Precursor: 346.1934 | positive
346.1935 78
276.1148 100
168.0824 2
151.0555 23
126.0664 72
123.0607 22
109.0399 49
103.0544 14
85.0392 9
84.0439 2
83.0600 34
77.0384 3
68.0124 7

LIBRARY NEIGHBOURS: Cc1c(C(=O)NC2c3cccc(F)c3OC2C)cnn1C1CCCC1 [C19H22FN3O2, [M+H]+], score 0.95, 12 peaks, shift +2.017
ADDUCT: [M+H]+
CANDIDATE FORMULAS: C19H24FN3O2 (+2.5 ppm), C11H28FN5O4S (+4.4 ppm), C14H27N5O3S (+7.7 ppm), C16H25F6N (-8.7 ppm); 39 CHNOPSFCl formulas within 10 ppm
FORMULA: C19H24FN3O2
PRECURSOR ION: C19H25FN3O2+
FRAGMENTS: 276.1148 C14H15FN3O2+; 151.0555 C9H8FO+; 126.0664 C5H8N3O+; 123.0607 C8H8F+; 109.0399 C5H5N2O+; 103.0544 C8H7+; 83.0600 C4H7N2+; 77.0384 C6H5+
DIAGNOSTIC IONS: 77.0384 = phenyl
GROUPS: amide, benzene ring, pyrazole, aryl fluoride
SMILES: c1ccc2c(c1F)OC(C)C2NC(=O)c1cnn(C(CC)CC)c1C
INSTRUMENT: Bruker timsTOF Pro 2
COLLISION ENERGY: 20/40/60 eV combined
CCS: 191.2
